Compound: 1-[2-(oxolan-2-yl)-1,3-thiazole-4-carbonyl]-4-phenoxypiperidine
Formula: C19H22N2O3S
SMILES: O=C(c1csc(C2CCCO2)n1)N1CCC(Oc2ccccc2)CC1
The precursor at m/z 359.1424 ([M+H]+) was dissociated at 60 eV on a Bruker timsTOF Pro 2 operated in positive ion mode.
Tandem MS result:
71.051:476[C4H7O+] 111.986:221[C4H2NOS+] 136.022:63[C7H6NS+] 137.030:24[C7H7NS+] 152.017:48[C7H6NOS+] 154.032:24[C7H8NOS+] 182.028:999[C8H8NO2S+] 200.038:34
